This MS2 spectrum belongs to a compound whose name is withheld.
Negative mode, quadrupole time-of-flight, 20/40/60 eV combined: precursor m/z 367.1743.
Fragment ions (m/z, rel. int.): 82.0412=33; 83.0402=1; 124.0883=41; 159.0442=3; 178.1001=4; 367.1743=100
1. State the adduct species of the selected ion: [M-H]-
2. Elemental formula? C18H23F3N4O
3. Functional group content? amide; tertiary amine; benzene ring; pyrazole; trifluoromethyl
4. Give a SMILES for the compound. O=C(Nc1ccnn1C(C)C)C(C)N(C)Cc1ccc(C(F)(F)F)cc1
